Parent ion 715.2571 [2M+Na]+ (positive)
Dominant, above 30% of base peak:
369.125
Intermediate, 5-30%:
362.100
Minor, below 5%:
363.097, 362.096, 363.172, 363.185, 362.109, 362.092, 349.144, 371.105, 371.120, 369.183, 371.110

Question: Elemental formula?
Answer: C18H22N2O3S
Question: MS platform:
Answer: Bruker timsTOF Pro 2
Question: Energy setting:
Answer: 20 eV
Question: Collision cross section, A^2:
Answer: 257.4
